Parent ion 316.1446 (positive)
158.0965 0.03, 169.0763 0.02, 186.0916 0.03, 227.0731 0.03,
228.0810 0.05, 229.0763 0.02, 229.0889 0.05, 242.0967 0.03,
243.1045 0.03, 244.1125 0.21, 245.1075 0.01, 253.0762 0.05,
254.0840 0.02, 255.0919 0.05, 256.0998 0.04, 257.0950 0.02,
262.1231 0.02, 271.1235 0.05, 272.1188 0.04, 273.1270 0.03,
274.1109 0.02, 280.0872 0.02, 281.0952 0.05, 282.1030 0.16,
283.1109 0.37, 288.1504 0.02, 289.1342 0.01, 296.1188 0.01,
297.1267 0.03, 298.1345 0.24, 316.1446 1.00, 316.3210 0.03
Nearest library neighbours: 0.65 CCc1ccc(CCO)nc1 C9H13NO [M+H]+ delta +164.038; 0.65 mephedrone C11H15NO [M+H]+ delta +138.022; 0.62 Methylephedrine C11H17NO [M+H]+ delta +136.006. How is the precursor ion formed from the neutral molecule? [M+H]+. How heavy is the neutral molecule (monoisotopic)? 315.1372. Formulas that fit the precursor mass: C20H17N3O (+0.5 ppm), C9H22FN5O4S (-1.0 ppm), C11H23ClFN3O4 (+3.8 ppm), C9H20ClF2N7O (-4.0 ppm); 19 CHNOPSFCl formulas within 5 ppm. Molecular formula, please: C20H17N3O. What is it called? DIPQUO. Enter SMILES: Cc1cc(C)c2[nH]c(=O)c(-c3[nH]cnc3-c3ccccc3)cc2c1. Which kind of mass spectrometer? Orbitrap ID-X, MSn scans merged into one pseudo-MS2. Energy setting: NCE 20/40/60 merged.
